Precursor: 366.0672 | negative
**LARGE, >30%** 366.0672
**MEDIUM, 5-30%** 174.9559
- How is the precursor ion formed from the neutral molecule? [M+Cl]-
- So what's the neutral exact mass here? 331.0991
- What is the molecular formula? C16H17N3O3S
- Which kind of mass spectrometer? Orbitrap ID-X
- Which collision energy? merged NCE 15/20/60
